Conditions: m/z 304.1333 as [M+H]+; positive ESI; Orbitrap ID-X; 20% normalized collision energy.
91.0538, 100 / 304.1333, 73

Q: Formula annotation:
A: C20H17NO2
Q: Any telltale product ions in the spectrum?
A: 91.0538 = benzyl/tropylium
Q: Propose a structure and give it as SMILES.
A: O=C1CCCc2c1c1ccccc1c(=O)n2Cc1ccccc1
